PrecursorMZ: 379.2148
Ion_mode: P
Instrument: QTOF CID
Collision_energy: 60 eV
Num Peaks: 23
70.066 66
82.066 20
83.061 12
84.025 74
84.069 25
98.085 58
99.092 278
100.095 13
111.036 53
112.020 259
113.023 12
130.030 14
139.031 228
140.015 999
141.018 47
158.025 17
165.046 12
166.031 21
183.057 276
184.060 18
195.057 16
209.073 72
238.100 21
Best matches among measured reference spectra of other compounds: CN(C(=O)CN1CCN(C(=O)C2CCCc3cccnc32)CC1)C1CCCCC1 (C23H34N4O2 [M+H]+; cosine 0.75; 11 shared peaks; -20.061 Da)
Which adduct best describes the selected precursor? [M+H]+
Formulas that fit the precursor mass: C12H27FN10OS (+0.3 ppm), C19H27FN4O3 (+2.1 ppm), C17H35N2O3PS (-8.1 ppm), C21H30O6 (+8.7 ppm), C19H32F2O3S (+9.3 ppm); 50 CHNOPSFCl formulas within 10 ppm
Which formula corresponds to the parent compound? C19H27FN4O3
Which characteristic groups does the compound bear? amide; tertiary amine; pyridine; piperazine; aryl fluoride
Structure, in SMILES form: C1(C)CCC(NC(=O)CN2CCN(C(=O)c3cc(F)c[nH]c3=O)CC2)CC1
